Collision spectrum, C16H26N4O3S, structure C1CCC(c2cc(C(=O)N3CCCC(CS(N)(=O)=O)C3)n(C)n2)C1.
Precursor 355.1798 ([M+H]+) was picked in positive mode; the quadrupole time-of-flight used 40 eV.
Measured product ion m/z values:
Tall (30-100%):
177.103 [C10H13N2O+]
Medium (5-30%):
81.071 [C6H9+] / 98.097 [C6H12N+] / 109.040 [C5H5N2O+] / 205.065 / 355.180 [C16H27N4O3S+]
Short (0-5%):
124.077 [C7H10NO+] / 162.059 [C6H12NO2S+]
Ion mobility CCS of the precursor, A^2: 181.6
